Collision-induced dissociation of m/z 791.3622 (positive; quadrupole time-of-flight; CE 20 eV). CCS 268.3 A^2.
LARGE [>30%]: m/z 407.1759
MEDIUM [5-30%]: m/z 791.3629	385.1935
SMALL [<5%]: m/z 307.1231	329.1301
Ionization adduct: [2M+Na]+. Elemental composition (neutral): C19H26F2N2O4.
